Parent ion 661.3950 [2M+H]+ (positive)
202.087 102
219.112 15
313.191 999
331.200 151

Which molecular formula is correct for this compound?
C19H26N2O3
DBE:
8
Structural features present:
amide; lactam; alcohol; benzene ring
Candidate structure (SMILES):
CC1(O)CCCN(C(=O)c2cccc(CN3CCCC3=O)c2)CC1
Instrument:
Bruker timsTOF Pro 2
CE:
40 eV
CCS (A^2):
235.6
